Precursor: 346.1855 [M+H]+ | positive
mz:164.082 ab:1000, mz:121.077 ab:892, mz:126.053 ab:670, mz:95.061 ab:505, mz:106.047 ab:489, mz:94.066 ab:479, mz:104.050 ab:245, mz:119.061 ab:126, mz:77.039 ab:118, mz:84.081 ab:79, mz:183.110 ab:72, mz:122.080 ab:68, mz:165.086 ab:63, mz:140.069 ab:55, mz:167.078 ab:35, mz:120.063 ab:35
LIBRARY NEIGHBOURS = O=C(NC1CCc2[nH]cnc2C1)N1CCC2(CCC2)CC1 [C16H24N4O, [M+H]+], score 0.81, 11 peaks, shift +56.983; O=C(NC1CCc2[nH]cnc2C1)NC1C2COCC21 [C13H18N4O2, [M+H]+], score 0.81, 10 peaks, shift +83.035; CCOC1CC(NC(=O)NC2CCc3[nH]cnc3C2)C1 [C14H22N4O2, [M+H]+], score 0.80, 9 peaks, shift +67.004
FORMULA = C15H22F3N5O
GROUPS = tertiary amine; urea; piperazine; imidazole; trifluoromethyl
SMILES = CC1CN(C(=O)NC2CCc3[nH]cnc3C2)CCN1CC(F)(F)F
NAME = 3-methyl-N-(4,5,6,7-tetrahydro-1H-1,3-benzodiazol-5-yl)-4-(2,2,2-trifluoroethyl)piperazine-1-carboxamide
INSTRUMENT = Bruker timsTOF Pro 2
COLLISION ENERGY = 60 eV
CCS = 182.4
